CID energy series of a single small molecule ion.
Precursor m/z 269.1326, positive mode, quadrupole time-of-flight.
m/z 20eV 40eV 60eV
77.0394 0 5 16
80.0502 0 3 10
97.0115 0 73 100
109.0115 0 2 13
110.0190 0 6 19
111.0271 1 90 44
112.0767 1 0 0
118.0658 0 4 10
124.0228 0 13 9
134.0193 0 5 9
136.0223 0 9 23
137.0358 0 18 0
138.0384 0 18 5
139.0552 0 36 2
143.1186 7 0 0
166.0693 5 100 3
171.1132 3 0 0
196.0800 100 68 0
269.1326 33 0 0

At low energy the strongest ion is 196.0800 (C10H14NOS+), but at high energy 97.0115 (C5H5S+) outgrows it.
{"adduct": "[M+H]+", "fragments": "196.0800 C10H14NOS+, 166.0693 C9H12NS+, 138.0384 C7H8NS+, 136.0223 C7H6NS+, 124.0228 C6H6NS+, 111.0271 C6H7S+, 110.0190 C6H6S+, 109.0115 C6H5S+", "formula": "C13H20N2O2S", "smiles": "CNC(=O)CCN1CC(C)OC(c2ccsc2)C1", "name": "N-methyl-3-[2-methyl-6-(thiophen-3-yl)morpholin-4-yl]propanamide"}
